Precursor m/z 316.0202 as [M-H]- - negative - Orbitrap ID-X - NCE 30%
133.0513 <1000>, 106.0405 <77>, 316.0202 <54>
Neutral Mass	317.0276
Formula	C13H12BrN5
Precursor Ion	C13H11BrN5-
Groups	benzene ring, aryl bromide
Smiles	Cc1nnc2ccc(NCc3ccc(Br)cc3)nn12
Name	N-[(4-bromophenyl)methyl]-3-methyl-[1,2,4]triazolo[4,3-b]pyridazin-6-amine
